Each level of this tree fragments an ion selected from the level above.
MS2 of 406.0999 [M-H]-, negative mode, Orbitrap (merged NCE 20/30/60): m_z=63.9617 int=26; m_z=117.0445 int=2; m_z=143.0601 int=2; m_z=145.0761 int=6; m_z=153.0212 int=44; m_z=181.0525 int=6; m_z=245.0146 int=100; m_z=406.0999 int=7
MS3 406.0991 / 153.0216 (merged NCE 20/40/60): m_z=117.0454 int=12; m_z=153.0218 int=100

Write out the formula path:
C19H21ClN3O3S-, minus C12H15NO3S gives C7H6ClN2-
FORMULA: C19H22ClN3O3S
SMILES: O=C(NCCCc1ccccc1)Nc1ccc(Cl)c(N2CCCS2(=O)=O)c1
